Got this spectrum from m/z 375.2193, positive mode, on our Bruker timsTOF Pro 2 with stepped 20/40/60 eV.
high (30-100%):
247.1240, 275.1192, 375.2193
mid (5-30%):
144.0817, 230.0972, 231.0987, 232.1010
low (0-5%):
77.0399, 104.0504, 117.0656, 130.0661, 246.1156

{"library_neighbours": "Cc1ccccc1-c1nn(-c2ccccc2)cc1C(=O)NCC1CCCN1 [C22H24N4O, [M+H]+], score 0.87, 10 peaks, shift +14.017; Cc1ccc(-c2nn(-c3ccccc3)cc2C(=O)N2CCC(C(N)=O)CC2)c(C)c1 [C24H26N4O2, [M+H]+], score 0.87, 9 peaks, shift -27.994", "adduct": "[M+H]+", "formula": "C23H26N4O", "fragments": "275.1192 C18H15N2O+; 247.1240 C17H15N2+; 246.1156 C17H14N2+; 232.1010 C16H12N2+; 230.0972 C17H12N+; 77.0399 C6H5+", "smiles": "Cc1ccc(-c2nn(-c3ccccc3)cc2C(=O)N(C)C2CCNC2)c(C)c1"}
